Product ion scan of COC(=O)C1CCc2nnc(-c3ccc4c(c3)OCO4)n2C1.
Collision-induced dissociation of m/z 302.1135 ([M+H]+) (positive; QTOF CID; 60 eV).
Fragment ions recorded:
{77.0388, 12} [C6H5+]
{78.0339, 23}
{105.0452, 17} [C6H5N2+]
{146.0244, 23}
{147.0326, 25}
{148.0400, 100}
{158.0721, 12} [C9H8N3+]
{183.0798, 17}
{184.0878, 75} [C11H10N3+]
{203.0690, 13}
{212.0824, 16} [C12H10N3O+]
{242.0924, 23} [C13H12N3O2+]
CCS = 166.2
